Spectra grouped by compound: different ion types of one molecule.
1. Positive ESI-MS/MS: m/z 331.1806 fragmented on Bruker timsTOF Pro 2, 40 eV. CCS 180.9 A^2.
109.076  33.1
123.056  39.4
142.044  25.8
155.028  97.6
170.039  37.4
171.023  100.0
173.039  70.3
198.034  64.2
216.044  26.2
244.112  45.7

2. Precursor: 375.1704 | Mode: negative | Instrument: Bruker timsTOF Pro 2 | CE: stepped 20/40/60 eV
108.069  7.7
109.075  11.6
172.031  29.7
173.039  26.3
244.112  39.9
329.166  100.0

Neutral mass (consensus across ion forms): 330.1733 from 331.1806 as [M+H]+; 330.1722 from 375.1704 as [M+HCOO]-
Question: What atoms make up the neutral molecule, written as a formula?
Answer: C14H26N4O3S
Question: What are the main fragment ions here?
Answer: from the [M+HCOO]- precursor, 329.166 C14H25N4O3S-; 244.112 C10H18N3O2S-; 173.039 C6H9N2O2S-; 172.031 C6H8N2O2S-; 109.075 C6H9N2-
Question: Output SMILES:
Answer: CCN(CC)S(=O)(=O)c1c(C)nn(CC(=O)NC(C)C)c1C
